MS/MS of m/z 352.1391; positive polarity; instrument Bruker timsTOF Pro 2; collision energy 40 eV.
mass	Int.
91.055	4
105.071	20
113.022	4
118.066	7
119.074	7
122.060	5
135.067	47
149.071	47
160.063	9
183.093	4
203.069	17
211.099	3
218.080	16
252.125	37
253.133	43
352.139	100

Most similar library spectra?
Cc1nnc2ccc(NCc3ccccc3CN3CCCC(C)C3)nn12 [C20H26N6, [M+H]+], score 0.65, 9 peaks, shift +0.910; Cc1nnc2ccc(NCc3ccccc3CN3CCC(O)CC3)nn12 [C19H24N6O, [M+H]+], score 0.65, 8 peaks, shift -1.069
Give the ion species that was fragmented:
[M+H]+
Give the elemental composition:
C16H16F3N5O
Assign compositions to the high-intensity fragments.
218.080 C10H11F3NO+, 203.069 C10H10F3O+, 113.022 C3H4F3O+
What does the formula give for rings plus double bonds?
10
Which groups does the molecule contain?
benzene ring, trifluoromethyl
Known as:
2-methyl-N-({3-[(2,2,2-trifluoroethoxy)methyl]phenyl}methyl)-[1,2,4]triazolo[1,5-b]pyridazin-6-amine
In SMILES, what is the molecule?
Cc1nc2ccc(NCc3cccc(COCC(F)(F)F)c3)nn2n1
